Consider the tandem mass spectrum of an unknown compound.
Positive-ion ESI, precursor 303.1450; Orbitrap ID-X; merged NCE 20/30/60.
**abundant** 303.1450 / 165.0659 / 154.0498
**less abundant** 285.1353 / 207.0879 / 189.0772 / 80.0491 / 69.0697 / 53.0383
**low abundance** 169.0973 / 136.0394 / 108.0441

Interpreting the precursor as [M+H]+ gives M = 303.1450 - 1.0073, i.e. 302.1377 Da.
Tolerance 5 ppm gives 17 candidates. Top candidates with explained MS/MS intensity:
C13H20F2N4S +0.2 ppm, 58%
C15H18N4O3 -0.6 ppm, 100%
C7H20ClFN8O2 -1.5 ppm, 71%
C10H21F3N4OS -3.6 ppm, 64%
C12H19FN4O4 -4.3 ppm, 87%
Fragment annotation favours C15H18N4O3, with a -0.6 ppm error and RDBE of 9.
Fragments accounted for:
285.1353 C15H17N4O2+, loss of water (H2O)
207.0879 C9H11N4O2+, loss of C6H8O
189.0772 C9H9N4O+, loss of C6H10O2
165.0659 C8H9N2O2+, loss of C7H10N2O
136.0394 C7H6NO2+, loss of C8H13N3O
108.0441 C6H6NO+, loss of C9H13N3O2
80.0491 C5H6N+, loss of C10H13N3O3
69.0697 C5H9+, loss of C10H10N4O3
53.0383 C4H5+, loss of C11H14N4O3
Substructures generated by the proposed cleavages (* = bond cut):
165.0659 *CNC(=O)c1coc(C2CC2)n1
136.0394 *C(=O)c1coc(C2CC2)n1
108.0441 *c1coc(C2CC2)n1
69.0697 *C1CCCC1
Based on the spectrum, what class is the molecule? Carboxylic acid derivatives
The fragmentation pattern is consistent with O=C(NCc1noc(C2CCCC2)n1)c1coc(C2CC2)n1, formula C15H18N4O3.
